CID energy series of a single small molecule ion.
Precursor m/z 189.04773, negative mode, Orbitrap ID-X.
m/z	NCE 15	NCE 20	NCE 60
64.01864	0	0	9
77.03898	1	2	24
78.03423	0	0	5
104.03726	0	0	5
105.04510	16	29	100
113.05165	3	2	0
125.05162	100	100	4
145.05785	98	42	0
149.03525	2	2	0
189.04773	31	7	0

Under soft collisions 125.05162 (C6H6FN2-) leads; under hard collisions 105.04510 (C6H5N2-) leads.
ADDUCT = [M-H]-
FRAGMENTS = 145.05785 C6H7F2N2-, 125.05162 C6H6FN2-, 105.04510 C6H5N2-
FORMULA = C7H8F2N2O2
SMILES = FC(F)c1cc(C)nn1CC(=O)O
